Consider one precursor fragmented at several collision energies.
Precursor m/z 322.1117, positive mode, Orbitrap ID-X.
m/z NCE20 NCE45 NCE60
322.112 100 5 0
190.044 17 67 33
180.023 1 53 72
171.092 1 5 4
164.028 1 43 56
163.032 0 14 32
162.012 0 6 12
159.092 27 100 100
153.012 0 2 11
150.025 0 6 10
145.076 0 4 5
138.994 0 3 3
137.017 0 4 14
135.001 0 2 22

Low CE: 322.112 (C17H16N5S+) most intense. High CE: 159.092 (C10H11N2+) most intense.
- Which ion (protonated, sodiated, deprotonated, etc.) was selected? [M+H]+
- Identify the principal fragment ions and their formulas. 190.044 C9H8N3S+, 164.028 C7H6N3S+, 163.032 C8H7N2S+, 162.012 C7H4N3S+, 159.092 C10H11N2+, 137.017 C6H5N2S+, 135.001 C6H3N2S+
- What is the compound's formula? C17H15N5S
- Structure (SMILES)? Cc1nc2ccccc2n1C1CN(c2nc3cnccc3s2)C1
